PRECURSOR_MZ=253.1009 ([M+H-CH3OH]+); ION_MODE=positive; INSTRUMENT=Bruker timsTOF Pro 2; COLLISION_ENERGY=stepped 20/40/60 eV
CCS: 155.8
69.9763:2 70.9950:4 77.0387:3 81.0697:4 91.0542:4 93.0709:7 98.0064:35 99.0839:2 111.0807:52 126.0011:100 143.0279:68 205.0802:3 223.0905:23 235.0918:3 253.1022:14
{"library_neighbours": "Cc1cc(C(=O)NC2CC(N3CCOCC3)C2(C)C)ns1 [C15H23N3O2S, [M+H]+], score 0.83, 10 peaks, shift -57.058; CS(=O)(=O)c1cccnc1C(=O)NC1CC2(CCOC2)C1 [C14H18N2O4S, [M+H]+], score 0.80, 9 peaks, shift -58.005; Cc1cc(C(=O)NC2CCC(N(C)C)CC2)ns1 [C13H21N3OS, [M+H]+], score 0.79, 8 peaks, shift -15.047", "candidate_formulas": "C13H20N2O3S (+1.3 ppm), C14H13FN6 (+4.5 ppm), C9H19F2N4O2P (-5.4 ppm); 31 CHNOPSFCl formulas within 10 ppm", "formula": "C13H20N2O3S", "rdbe": "5", "smiles": "COC1(C(C)NC(=O)c2cc(C)sn2)CCOCC1"}
